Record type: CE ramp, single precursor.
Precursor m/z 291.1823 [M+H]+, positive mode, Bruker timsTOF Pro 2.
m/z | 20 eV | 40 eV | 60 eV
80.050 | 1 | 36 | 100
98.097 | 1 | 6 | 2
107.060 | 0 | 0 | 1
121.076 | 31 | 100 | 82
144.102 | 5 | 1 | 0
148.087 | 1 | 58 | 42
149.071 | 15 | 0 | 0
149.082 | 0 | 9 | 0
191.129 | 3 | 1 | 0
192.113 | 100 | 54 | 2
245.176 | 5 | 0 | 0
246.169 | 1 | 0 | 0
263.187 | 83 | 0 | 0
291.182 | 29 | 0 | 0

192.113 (C10H14N3O+) rules the low-energy spectrum, and 80.050 (C5H6N+) rules the high-energy one.
Q: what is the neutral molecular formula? C15H22N4O2. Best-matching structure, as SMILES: N1CCN(C(=O)c2nc(C)c(C)nc2C)C(C(C)C)C1=O.
